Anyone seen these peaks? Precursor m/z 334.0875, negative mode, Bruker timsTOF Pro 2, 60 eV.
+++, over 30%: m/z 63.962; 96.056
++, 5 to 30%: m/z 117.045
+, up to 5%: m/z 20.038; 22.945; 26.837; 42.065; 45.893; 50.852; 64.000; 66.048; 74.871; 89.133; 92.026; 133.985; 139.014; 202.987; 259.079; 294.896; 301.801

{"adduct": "[M-H]-", "formula": "C15H17N3O4S", "smiles": "Cn1cc(NS(=O)(=O)c2cc(C(=O)O)cc3c2CCCC3)cn1", "name": "4-[(1-methyl-1H-pyrazol-4-yl)sulfamoyl]-5,6,7,8-tetrahydronaphthalene-2-carboxylic acid"}
